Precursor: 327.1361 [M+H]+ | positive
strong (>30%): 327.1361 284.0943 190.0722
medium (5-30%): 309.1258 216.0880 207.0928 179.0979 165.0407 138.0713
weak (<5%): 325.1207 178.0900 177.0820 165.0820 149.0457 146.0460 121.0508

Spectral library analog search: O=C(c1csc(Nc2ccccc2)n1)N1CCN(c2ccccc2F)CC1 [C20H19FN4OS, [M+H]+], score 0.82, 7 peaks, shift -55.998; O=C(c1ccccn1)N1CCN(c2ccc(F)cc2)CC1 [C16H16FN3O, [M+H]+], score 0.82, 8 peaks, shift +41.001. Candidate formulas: C16H15FN6O (-1.0 ppm), C8H17ClF2N10 (-1.8 ppm), C13H21F3N2O2S (+3.8 ppm), C11H18N8O2S (+4.5 ppm); 26 CHNOPSFCl formulas within 5 ppm. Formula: C16H15FN6O. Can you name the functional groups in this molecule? amide, aniline nitrogen, benzene ring, piperazine, pyrimidine, aryl fluoride. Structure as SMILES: O=C(c1nc2ncccn2n1)N1CCN(c2ccc(F)cc2)CC1. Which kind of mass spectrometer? Orbitrap ID-X. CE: 30% (normalized).
